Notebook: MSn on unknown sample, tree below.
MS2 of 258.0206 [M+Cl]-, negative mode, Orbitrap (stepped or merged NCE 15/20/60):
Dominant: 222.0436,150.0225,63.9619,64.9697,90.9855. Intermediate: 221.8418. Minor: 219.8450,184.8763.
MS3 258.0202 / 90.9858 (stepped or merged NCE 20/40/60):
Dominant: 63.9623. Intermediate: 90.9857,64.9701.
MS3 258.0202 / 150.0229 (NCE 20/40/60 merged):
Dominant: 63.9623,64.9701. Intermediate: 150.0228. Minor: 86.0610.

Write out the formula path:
C7H13ClNO5S-, minus C5H10ClNO3 gives C2H3O2S-
C7H13ClNO5S-, minus C3H5ClO2 gives C4H8NO3S-
FORMULA: C7H13NO5S
SMILES: O=S(=O)(CCC(=O)O)N1CCOCC1
